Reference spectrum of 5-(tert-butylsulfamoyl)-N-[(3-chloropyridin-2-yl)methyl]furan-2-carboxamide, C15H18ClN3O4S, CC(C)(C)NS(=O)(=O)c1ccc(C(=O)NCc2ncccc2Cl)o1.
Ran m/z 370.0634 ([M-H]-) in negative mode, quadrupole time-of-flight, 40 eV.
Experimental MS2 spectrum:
Mz <- c(249.031, 213.055, 199.051, 186.044, 171.057, 169.041, 167.002, 143.061, 136.044, 123.020, 82.030, 81.022)
y <- c(10, 17, 15, 8, 100, 6, 8, 8, 28, 5, 9, 17)
CCS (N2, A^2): 188.6
